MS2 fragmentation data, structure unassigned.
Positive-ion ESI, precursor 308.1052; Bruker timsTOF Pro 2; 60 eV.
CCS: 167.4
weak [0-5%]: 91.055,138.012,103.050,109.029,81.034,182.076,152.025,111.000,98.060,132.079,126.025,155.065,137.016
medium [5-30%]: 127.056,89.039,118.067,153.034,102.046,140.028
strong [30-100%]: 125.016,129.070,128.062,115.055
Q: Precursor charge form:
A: [M+H]+
Q: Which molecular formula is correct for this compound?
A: C16H18ClNO3
Q: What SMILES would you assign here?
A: O=C(CC1COC(=O)C1)NC1(Cc2cccc(Cl)c2)CC1
Q: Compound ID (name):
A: N-{1-[(3-chlorophenyl)methyl]cyclopropyl}-2-(5-oxooxolan-3-yl)acetamide
